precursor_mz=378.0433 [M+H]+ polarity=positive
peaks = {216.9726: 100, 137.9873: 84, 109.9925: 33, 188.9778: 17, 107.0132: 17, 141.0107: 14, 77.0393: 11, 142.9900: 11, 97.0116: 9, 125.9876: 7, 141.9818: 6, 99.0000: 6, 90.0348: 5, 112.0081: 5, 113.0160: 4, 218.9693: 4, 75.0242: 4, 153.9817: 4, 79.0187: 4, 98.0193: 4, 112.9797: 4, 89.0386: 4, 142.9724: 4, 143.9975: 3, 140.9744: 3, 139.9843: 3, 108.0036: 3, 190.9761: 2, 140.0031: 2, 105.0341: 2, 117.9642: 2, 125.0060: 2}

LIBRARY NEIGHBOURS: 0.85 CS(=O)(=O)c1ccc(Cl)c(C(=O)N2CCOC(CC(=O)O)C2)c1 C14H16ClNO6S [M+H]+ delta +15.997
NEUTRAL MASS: 377.0349
CANDIDATE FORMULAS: C15H12ClN5O3S (+2.9 ppm), C13H9ClFN9S (-3.7 ppm), C12H16Cl2F3N3OS (+4.5 ppm), C9H12Cl2F3N7O2 (-5.7 ppm), C11H14Cl2N7O2P (+9.7 ppm); 167 CHNOPSFCl formulas within 10 ppm
FORMULA: C15H12ClN5O3S
FRAGMENTS: 216.9726 C8H6ClO3S+; 188.9778 C7H6ClO2S+; 141.0107 C7H6ClO+; 90.0348 C6H4N+; 77.0393 C6H5+
GROUPS: amide, sulfone, benzene ring, aryl chloride
SMILES: CS(=O)(=O)c1ccc(Cl)c(C(=O)Nc2cccc(-c3nnn[nH]3)c2)c1
NAME: 2-chloro-5-methanesulfonyl-N-[3-(1H-1,2,3,4-tetrazol-5-yl)phenyl]benzamide
INSTRUMENT: Bruker timsTOF Pro 2
COLLISION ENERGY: 60 eV
CCS: 179.1
